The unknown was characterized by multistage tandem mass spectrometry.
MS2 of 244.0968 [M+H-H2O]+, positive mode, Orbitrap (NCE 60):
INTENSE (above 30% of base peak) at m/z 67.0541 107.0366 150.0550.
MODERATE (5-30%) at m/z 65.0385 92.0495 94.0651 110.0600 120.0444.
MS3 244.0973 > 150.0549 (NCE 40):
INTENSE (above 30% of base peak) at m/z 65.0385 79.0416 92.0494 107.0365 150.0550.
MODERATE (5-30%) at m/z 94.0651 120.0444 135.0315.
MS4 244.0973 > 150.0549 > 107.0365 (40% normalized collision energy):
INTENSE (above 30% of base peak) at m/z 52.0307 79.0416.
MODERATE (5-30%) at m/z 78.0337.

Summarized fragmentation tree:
C14H14NO3+ -(C6H6O)-> C8H8NO2+ -(C2H3O)-> C6H5NO+
Q: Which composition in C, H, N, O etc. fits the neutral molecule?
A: C14H15NO4
Q: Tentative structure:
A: COc1cc(NC(=O)C2CC=CC2)ccc1C(=O)O
Q: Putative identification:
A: 4-(cyclopent-3-ene-1-amido)-2-methoxybenzoic acid
